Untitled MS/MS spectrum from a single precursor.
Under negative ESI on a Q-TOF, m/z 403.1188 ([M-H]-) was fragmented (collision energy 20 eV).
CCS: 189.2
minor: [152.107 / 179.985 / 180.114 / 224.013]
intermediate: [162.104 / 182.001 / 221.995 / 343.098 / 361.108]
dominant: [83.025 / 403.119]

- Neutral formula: C19H21ClN4O4
- Connectivity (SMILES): o1nc(C2(NC(=O)CN3C(=O)COc4ccc(Cl)cc43)CCCCC2)nc1C
